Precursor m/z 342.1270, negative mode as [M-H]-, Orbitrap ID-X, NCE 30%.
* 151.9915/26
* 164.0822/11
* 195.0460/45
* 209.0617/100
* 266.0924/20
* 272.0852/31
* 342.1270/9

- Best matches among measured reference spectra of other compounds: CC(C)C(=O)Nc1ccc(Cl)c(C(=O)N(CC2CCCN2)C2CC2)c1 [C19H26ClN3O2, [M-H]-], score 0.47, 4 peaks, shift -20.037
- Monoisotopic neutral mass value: 343.1354
- Predicted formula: C18H21N3O2S
- Precursor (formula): C18H20N3O2S-
- What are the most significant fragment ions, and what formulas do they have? 272.0852 C14H14N3OS-; 164.0822 C8H10N3O-; 151.9915 C5H2N3OS-
- Does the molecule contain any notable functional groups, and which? amide; ketone; thioether; benzene ring
- SMILES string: c1(C)ccc(C(=O)CSc2ccc(NC(=O)C(C)C)nn2)c(C)c1
